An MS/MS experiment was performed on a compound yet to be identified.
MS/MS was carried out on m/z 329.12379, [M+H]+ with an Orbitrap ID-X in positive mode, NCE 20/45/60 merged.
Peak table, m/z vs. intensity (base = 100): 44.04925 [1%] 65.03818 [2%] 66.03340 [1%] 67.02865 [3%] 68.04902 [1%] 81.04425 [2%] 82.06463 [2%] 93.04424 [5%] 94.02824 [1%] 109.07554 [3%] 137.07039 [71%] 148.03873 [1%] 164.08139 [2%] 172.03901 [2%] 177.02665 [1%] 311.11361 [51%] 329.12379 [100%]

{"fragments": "311.11361 C16H15N4O3+", "formula": "C16H16N4O4", "rdbe": "11", "groups": "amide, aniline nitrogen, benzene ring, morpholine, pyrimidine", "smiles": "O=C(Nc1ccc2c(c1)OCO2)c1cc(N2CCOCC2)ncn1"}
